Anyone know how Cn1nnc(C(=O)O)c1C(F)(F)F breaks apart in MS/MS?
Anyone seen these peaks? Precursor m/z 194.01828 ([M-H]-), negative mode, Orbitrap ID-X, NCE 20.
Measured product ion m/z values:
68.99532:11[CF3-] 75.00475:52 93.01540:3 95.01108:33 106.99857:100 113.02175:34 150.02826:81[C4H3F3N3-]
